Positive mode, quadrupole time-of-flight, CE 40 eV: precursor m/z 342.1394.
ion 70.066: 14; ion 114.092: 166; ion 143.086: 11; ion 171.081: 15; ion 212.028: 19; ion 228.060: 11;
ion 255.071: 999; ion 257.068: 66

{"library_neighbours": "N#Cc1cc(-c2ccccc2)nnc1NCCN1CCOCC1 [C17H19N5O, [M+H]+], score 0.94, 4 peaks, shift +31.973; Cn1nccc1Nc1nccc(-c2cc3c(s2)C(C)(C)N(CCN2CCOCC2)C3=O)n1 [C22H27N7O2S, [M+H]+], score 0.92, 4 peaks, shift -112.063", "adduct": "[M+H]+", "formula": "C17H19N5OS", "neutral_losses": "C4H9NO (morpholine) to 255.071", "smiles": "c1ccc(-c2nsc3c(NCCN4CCOCC4)ncnc23)cc1"}
